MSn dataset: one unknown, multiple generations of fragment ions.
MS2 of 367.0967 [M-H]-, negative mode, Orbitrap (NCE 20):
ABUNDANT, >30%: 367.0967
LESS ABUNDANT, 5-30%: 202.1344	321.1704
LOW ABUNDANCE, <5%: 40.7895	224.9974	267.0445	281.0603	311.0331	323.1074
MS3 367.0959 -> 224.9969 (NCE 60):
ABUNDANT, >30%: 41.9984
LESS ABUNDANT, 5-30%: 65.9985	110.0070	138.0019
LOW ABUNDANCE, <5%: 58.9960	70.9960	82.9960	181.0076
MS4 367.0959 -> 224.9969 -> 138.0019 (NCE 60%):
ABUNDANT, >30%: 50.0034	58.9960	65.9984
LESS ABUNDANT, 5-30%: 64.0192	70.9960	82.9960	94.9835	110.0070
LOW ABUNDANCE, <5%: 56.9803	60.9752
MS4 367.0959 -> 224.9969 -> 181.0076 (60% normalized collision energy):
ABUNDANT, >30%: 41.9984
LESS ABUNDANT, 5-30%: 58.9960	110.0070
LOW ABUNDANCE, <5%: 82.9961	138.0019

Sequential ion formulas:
C16H19N2O6S- -(C8H14O2)-> C8H5N2O4S- -(CO2)-> C7H5N2O2S-
{"formula": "C16H20N2O6S", "smiles": "Cc1c(C(=O)O)sc2[nH]c(=O)n(C(C)(C)C(=O)OC(C)(C)C)c(=O)c12"}
